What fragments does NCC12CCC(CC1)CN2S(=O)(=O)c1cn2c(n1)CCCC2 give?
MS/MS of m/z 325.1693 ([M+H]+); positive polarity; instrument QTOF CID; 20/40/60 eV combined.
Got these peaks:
S (> 30 %): 185.0389 308.1440 [C15H22N3O2S+] 325.1703 [C15H25N4O2S+] | M (5–30 %): 79.0550 [C6H7+] 82.0657 [C5H8N+] 107.0862 [C8H11+] 109.0768 [C6H9N2+] 121.0768 [C7H9N2+] 137.0717 202.0656 214.0656 [C8H12N3O2S+] | W (≤ 5 %): 91.0547 [C7H7+]
